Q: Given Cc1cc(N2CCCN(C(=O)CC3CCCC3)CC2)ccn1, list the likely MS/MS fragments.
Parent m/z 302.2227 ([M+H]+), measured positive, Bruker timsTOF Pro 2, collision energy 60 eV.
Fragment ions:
81.058 / 0.04 <C5H7N+>
83.086 / 0.15 <C6H11+>
84.082 / 0.12 <C5H10N+>
92.050 / 0.07 <C6H6N+>
93.058 / 0.46 <C6H7N+>
94.065 / 0.10 <C6H8N+>
107.073 / 0.06 <C7H9N+>
109.077 / 0.20 <C6H9N2+>
120.081 / 0.05 <C8H10N+>
121.076 / 1.00 <C7H9N2+>
133.076 / 0.05 <C8H9N2+>
135.092 / 0.63 <C8H11N2+>
147.092 / 0.06 <C9H11N2+>
149.108 / 0.35 <C9H13N2+>
192.150 / 0.06 <C11H18N3+>
Collision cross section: 172.1
